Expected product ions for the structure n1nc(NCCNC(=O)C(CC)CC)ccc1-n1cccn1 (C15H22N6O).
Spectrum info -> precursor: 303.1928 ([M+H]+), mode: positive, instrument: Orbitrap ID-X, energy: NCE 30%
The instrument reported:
[43.0543, 2] <C3H7+>
[71.0854, 23] <C5H11+>
[142.1225, 85] <C8H16NO+>
[162.0773, 9] <C7H8N5+>
[188.0930, 100] <C9H10N5+>
[205.1196, 82] <C9H13N6+>
[285.1824, 10] <C15H21N6+>
[303.1928, 20] <C15H23N6O+>
